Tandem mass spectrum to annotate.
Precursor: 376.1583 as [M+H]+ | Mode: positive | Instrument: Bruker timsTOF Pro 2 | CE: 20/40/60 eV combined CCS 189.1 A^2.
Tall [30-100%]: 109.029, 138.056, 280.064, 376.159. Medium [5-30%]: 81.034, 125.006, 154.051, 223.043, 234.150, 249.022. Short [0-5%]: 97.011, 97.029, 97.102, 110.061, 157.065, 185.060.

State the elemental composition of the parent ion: C20H26NO4S+. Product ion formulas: 280.064 C13H14NO4S+; 249.022 C12H9O4S+; 234.150 C14H20NO2+; 223.043 C11H11O3S+; 138.056 C7H8NO2+; 125.006 C6H5OS+; 109.029 C6H5O2+; 81.034 C5H5O+. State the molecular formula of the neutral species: C20H25NO4S. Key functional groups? amide; sulfone; benzene ring; furan. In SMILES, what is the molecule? CC1CCC(N(C)C(=O)c2occc2CS(=O)(=O)c2ccccc2)CC1.
